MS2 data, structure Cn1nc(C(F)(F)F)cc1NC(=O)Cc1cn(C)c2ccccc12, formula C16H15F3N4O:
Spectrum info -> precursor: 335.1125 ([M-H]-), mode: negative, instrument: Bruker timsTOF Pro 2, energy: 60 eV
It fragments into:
68.9964;5 CF3-
76.0008;2
82.0107;2
100.0006;4
101.0080;4
117.0259;2 C4H3F2N2-
120.0062;14 C4HF3N-
144.0368;7 C5H4F2N3-
149.0212;100
155.0370;14
162.0288;6 C5H3F3N3-
164.0438;29 C5H5F3N3-
176.0073;9 C5HF3N3O-
